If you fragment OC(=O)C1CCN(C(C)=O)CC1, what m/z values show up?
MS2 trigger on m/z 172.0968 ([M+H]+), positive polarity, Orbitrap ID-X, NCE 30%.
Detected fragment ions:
peakList <- data.frame(mz_array = c(43.0177, 56.0492, 84.0804, 112.0754, 126.0910, 130.0860, 154.0861, 172.0968),
  intensity_array = c(6, 3, 35, 100, 9, 89, 2, 10),
  assignment = c("C2H3O+", "C3H6N+", "C5H10N+", "C6H10NO+", "C7H12NO+", "C6H12NO2+", "C8H12NO2+", "C8H14NO3+"))
